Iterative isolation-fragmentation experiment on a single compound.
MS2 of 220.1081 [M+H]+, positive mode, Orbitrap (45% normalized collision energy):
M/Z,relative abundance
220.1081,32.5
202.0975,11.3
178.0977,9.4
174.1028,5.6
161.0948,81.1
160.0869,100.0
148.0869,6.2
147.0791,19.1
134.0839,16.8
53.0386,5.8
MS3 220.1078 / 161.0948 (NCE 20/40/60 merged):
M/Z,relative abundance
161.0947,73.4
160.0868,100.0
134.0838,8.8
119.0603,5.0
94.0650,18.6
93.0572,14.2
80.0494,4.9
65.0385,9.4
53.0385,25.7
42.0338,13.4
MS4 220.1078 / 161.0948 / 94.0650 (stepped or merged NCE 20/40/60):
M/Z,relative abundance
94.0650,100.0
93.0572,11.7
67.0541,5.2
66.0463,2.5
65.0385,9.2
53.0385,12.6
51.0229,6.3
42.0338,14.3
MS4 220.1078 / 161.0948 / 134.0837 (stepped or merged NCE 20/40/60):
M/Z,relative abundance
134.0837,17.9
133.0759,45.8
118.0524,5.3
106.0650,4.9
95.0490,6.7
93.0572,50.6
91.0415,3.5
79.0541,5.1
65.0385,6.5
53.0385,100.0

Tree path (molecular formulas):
C11H14N3O2+, minus C2H3O2 gives C9H11N3+, minus CHN gives C8H10N2+
formula	C11H13N3O2
smiles	Cc1nc2ccnn2c(C)c1CCC(=O)O
name	3-{5,7-dimethylpyrazolo[1,5-a]pyrimidin-6-yl}propanoic acid
